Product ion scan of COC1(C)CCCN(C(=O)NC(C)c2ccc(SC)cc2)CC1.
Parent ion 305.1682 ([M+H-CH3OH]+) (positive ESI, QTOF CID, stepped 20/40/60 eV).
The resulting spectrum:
Major (above 30% of base peak)	151.058 [C9H11S+]	136.035 [C8H8S+]
Moderate (5-30%)	104.063 [C8H8+]	135.027 [C8H7S+]	138.092 [C8H12NO+]	103.055 [C8H7+]	155.119 [C8H15N2O+]	112.113 [C7H14N+]	91.055 [C7H7+]	153.056	181.134 [C10H17N2O+]
Minor (below 5%)	95.086 [C7H11+]	305.168 [C17H25N2OS+]
